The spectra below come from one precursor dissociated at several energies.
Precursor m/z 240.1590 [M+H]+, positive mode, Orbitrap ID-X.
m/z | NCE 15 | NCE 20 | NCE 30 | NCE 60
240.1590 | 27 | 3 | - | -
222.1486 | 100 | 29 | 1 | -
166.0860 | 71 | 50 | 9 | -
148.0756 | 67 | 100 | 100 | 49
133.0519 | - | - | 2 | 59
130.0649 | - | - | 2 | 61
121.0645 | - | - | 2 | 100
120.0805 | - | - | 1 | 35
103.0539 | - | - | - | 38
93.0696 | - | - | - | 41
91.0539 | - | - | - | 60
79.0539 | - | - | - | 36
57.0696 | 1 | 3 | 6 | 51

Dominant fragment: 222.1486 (C13H20NO2+) at low energy, 121.0645 (C8H9O+) at high energy.
Question: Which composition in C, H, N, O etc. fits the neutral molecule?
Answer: C13H21NO3
Question: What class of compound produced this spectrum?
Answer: Benzyl alcohols
Question: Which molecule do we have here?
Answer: Salbutamol
Question: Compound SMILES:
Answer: N(CC(O)c1ccc(O)c(CO)c1)C(C)(C)C
